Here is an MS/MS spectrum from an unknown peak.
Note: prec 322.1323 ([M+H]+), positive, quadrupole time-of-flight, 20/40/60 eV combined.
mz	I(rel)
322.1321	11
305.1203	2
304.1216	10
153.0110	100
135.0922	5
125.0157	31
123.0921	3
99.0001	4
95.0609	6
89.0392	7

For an [M+H]+ ion, the uncharged species has mass 322.1323 - 1.0073 = 321.1250 Da.
Formula: C16H20ClN3O2, +1.9 ppm, RDBE 8 (one of 45 candidates at 10 ppm).
Subformula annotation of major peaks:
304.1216 C16H19ClN3O+, loss of water (H2O)
153.0110 C8H6ClO+, loss of C8H15N3O
135.0922 C8H11N2+, loss of C8H10ClNO2
125.0157 C7H6Cl+, loss of C9H15N3O2; chlorobenzyl
95.0609 C5H7N2+, loss of C11H14ClNO2
89.0392 C7H5+, loss of C9H16ClN3O2
Candidate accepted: Cc1ccc(C(=O)NCC(CO)Cc2cnn(C)c2)c(Cl)c1, C16H20ClN3O2.
